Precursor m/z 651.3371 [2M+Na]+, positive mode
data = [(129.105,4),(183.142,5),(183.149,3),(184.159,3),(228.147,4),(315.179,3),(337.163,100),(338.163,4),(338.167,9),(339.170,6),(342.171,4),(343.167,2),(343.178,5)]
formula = C17H22N4O2
fragments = 337.163 C17H22N4NaO2+
smiles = NCc1ccc2nc(C(=O)N3CCC(C4(O)CC4)CC3)cn2c1
instrument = Bruker timsTOF Pro 2
collision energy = 20/40/60 eV combined
ccs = 260.1
